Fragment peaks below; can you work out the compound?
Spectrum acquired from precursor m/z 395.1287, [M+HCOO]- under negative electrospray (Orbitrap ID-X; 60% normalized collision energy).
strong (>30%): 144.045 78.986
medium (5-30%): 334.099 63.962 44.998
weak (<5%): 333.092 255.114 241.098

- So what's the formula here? C17H22N2O4S
- Structure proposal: COc1ccc2[nH]cc(CC(=O)N3CCC(CS(C)(=O)=O)C3)c2c1
